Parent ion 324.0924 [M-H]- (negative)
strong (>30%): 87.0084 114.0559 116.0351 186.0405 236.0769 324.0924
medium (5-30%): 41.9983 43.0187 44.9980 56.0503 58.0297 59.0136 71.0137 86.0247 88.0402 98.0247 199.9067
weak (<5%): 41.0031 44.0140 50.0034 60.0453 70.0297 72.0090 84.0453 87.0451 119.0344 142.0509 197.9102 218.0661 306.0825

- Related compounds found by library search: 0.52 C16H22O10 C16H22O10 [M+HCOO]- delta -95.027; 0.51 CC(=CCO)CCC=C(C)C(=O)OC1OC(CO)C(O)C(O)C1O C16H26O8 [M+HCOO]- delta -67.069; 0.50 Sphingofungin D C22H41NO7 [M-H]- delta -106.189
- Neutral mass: 325.1009
- Which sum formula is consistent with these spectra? C11H19NO10
- Identify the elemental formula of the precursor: C11H18NO10-
- Assign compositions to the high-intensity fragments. 236.0769 C8H14NO7-; 186.0405 C7H8NO5-; 116.0351 C4H6NO3-; 114.0559 C5H8NO2-; 87.0084 C3H3O3-
- Are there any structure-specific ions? 41.9983 = cyanate
- Chemotaxonomic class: Organooxygen compounds / Carbohydrates and carbohydrate conjugates
- State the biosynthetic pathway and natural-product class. Carbohydrates > Aminosugars and aminoglycosides
- Enter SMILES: O=C(CO)NC1C(O)CC(O)(C(=O)O)OC1C(O)C(O)CO
- Compound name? 3,5-Dideoxy-5-((Hydroxyacetyl)amino)-D-glycero-D-galacto-2-nonulosonic Acid
- Reported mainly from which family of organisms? Hominidae
- Which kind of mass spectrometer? Orbitrap ID-X, MSn scans merged into one pseudo-MS2
- Energy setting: merged NCE 15/20/40/60
